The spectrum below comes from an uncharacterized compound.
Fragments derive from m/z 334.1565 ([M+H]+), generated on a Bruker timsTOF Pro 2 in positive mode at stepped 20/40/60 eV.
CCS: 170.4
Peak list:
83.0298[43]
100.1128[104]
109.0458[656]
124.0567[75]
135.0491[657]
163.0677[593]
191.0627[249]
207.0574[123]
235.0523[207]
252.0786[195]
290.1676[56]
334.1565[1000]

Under [M+H]+, neutral M equals 334.1565 - 1.0073 = 333.1492 Da.
Mass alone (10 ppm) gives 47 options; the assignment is C17H20FN3O3, error +1.1 ppm, RDBE 9.
Proposed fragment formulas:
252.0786 C11H11FN3O3+, loss of C6H10
235.0523 C11H8FN2O3+, loss of C6H13N
191.0627 C10H8FN2O+, loss of C7H13NO2
163.0677 C9H8FN2+, loss of C8H13NO3
109.0458 C7H6F+, loss of C10H15N3O3; fluorobenzyl
Parts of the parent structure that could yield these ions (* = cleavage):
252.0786 *N(*)C(=O)Cn1c(Cc2ccc(F)cc2)noc1=O
235.0523 *C(=O)Cn1c(Cc2ccc(F)cc2)noc1=O
109.0458 *Cc1ccc(F)cc1
Confirmed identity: 3-[(4-fluorophenyl)methyl]-4-[2-(2-methylpiperidin-1-yl)-2-oxoethyl]-4,5-dihydro-1,2,4-oxadiazol-5-one, C17H20FN3O3, CC1CCCCN1C(=O)Cn1c(Cc2ccc(F)cc2)noc1=O
